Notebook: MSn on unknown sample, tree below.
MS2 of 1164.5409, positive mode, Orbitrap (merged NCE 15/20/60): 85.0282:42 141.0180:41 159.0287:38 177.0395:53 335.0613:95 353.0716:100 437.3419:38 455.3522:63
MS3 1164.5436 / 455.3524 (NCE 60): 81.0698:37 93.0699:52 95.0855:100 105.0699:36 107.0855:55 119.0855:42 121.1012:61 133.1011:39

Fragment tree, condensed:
C54H86NO26+, minus C24H39NO23 gives C30H47O3+
1. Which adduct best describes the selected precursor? [M+NH4]+
2. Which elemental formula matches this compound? C54H82O26
3. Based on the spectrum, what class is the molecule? Lipids and lipid-like molecules > Prenol lipids > Terpene glycosides
4. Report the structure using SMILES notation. C1(OC2OC(C)C(O)C(O)C2O)C(OC2C(OC3C(OC4CCC5(C)C(CCC6(C)C5CC=C5C7CC(C)(C(=O)O)CCC7(C)CCC56C)C4(C)CO)OC(C(=O)O)C(O)C3O)OC(C(=O)O)C(O)C2O)OC(C(=O)O)C(O)C1O
